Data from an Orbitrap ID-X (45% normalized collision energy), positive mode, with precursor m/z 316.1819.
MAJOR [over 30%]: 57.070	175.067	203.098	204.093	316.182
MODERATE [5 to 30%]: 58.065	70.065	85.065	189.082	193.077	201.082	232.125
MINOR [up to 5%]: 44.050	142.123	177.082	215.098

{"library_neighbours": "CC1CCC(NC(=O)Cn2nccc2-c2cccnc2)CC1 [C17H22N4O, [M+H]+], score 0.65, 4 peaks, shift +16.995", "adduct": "[M+H]+", "formula": "C18H22FN3O", "diagnostic_ions": "57.070 = butyl cation", "smiles": "CCCCC(=O)N1CCCn2nc(-c3ccc(F)cc3)cc2C1", "name": "1-[2-(4-FLUOROPHENYL)-4H,5H,6H,7H,8H-PYRAZOLO[1,5-A][1,4]DIAZEPIN-5-YL]PENTAN-1-ONE"}
